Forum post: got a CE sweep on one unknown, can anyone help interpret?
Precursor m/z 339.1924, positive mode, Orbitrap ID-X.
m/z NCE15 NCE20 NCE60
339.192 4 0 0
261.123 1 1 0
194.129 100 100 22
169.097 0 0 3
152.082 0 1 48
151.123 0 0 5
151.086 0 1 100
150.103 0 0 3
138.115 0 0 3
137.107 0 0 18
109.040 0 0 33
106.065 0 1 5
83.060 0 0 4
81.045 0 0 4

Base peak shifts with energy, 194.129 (C10H16N3O+) first, then 151.086 (C8H11N2O+) at the top of the ramp.
adduct: [M+H]+
fragments: 194.129 C10H16N3O+, 152.082 C7H10N3O+, 151.086 C8H11N2O+, 109.040 C5H5N2O+
formula: C18H22N6O
smiles: CC(C)c1cc(C(=O)NCCn2cc(-c3ccccc3)nn2)n(C)n1
